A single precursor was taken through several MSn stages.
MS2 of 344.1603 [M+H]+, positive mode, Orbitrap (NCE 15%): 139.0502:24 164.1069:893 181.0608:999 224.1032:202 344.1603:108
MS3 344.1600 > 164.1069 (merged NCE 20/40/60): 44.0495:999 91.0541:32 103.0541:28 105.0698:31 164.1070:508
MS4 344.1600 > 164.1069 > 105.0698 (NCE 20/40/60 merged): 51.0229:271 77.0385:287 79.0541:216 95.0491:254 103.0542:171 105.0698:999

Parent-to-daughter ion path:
C18H22N3O4+ -(C8H8N2O3)-> C10H14NO+ -(C2H5NO)-> C8H9+
- Which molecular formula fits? C18H21N3O4
- So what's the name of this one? 6-methyl-5-[3-oxo-3-(3-phenylmorpholin-4-yl)propyl]-1,2,3,4-tetrahydropyrimidine-2,4-dione
- Deduced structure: c1ccccc1C1COCCN1C(=O)CCc1c(C)[nH]c(=O)[nH]c1=O
